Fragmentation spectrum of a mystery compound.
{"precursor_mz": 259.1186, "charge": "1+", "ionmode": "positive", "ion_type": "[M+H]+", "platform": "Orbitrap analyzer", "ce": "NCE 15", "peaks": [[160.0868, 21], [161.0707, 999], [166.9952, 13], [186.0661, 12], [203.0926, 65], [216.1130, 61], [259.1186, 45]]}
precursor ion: C13H15N4O2+
formula: C13H14N4O2
rdbe: 9
smiles: N(Cc1noc(CC)n1)c1cccc2c1C(=O)NC2
